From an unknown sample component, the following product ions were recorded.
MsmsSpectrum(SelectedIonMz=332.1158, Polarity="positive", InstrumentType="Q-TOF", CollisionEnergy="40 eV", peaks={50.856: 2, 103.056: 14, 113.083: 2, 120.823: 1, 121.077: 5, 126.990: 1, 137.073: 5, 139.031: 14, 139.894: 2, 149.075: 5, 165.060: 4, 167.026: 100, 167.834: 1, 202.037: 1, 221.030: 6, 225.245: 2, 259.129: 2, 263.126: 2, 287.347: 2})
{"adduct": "[M+H-NH3]+", "neutral_mass": "348.1353", "precursor_ion": "C17H19ClN3O2+", "fragments": "167.026 C9H8ClO+; 139.031 C8H8Cl+; 103.056 C8H7+", "formula": "C17H21ClN4O2", "rdbe": "9", "groups": "amide, benzene ring, pyrazole, aryl chloride", "smiles": "Cc1cc(Cl)c(C(=O)NCC(Cc2cnn(C)c2)C(N)=O)cc1C"}
